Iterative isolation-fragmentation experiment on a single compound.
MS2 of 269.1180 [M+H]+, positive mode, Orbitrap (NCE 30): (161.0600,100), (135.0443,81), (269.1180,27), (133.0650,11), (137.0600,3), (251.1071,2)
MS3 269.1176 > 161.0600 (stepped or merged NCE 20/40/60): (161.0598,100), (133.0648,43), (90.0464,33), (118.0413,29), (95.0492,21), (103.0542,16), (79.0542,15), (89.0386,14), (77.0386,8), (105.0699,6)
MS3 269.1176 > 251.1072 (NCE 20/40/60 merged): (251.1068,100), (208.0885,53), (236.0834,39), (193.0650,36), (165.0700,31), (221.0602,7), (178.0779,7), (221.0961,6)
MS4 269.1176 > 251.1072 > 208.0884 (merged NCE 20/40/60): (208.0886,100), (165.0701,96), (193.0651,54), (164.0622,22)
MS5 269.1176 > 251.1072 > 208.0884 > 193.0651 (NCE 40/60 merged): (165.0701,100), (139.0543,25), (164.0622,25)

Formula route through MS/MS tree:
C17H17O3+ -(C7H8O)-> C10H9O2+
C17H17O3+ -(H2O)-> C17H15O2+ -(C2H3O)-> C15H12O+ -(CH3)-> C14H9O+
Question: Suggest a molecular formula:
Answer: C17H16O3
Question: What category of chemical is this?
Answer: Phenylpropanoids and polyketides > Linear 1,3-diarylpropanoids > Chalcones and dihydrochalcones
Question: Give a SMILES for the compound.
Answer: COc1ccc(C=CC(=O)c2ccc(OC)cc2)cc1
Question: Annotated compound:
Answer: 4,4'-Dimethoxychalcone
